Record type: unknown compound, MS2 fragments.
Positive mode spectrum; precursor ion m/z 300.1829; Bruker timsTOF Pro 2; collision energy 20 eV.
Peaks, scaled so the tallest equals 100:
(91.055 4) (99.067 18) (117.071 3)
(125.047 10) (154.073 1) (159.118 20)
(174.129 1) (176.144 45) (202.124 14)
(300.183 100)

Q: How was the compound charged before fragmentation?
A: [M+H]+
Q: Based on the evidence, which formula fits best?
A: C16H21N5O
Q: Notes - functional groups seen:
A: urea; benzene ring; pyrrolidine
Q: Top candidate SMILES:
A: n1cnc(NC(=O)N2CC(C)(C)CC2c2ccccc2)n1C
